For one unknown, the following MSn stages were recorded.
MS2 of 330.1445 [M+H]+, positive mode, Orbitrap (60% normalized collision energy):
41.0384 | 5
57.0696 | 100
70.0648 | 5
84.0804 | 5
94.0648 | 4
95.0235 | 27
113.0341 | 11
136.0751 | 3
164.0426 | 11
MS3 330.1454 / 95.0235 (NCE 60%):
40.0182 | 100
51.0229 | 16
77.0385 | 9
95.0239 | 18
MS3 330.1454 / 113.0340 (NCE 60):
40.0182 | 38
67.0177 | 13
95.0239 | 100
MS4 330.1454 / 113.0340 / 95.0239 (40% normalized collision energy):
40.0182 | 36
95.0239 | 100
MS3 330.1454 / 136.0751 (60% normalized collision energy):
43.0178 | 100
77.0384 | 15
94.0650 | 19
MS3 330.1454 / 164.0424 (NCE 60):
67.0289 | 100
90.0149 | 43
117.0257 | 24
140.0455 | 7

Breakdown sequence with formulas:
C17H20N3O4+, minus C13H17NO3 gives C4H3N2O+
C17H20N3O4+, minus C13H15NO2 gives C4H5N2O2+, minus H2O gives C4H3N2O+
C17H20N3O4+, minus C9H10N2O3 gives C8H10NO+
{"formula": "C17H19N3O4", "smiles": "c1cc(C(C)=O)ccc1NC(=O)c1ccn(C(=O)OCC(C)C)n1"}
